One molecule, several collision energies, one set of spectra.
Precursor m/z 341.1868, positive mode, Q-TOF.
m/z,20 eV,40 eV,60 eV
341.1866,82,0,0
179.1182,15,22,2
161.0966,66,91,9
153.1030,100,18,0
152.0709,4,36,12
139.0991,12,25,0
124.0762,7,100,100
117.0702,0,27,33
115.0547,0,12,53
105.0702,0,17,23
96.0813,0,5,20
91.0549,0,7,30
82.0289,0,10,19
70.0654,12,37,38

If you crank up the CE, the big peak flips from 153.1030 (C8H13N2O+) to 124.0762 (C7H10NO+).
1. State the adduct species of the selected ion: [M+H]+
2. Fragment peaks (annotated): 179.1182 C10H15N2O+; 161.0966 C11H13O+; 153.1030 C8H13N2O+; 139.0991 C8H13NO+; 124.0762 C7H10NO+; 117.0702 C9H9+; 115.0547 C9H7+; 105.0702 C8H9+
3. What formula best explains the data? C20H24N2O3
4. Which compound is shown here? 2-(2,3-dihydro-1H-inden-5-yloxy)-1-[2-(3-methyl-1,2-oxazol-5-yl)pyrrolidin-1-yl]propan-1-one
5. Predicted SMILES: Cc1cc(C2CCCN2C(=O)C(C)Oc2ccc3c(c2)CCC3)on1
